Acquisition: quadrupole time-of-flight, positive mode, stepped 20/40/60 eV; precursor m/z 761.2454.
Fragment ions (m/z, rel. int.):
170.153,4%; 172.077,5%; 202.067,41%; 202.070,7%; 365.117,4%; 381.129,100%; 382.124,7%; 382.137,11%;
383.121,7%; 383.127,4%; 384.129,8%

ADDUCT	[2M+H]+
NEUTRAL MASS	380.1206
FORMULA	C18H21FN2O4S
RDBE	9
SMILES	O=S(=O)(CCC1CCCO1)NCc1ccc(Oc2cccc(F)c2)nc1
NAME	N-{[6-(3-fluorophenoxy)pyridin-3-yl]methyl}-2-(oxolan-2-yl)ethane-1-sulfonamide
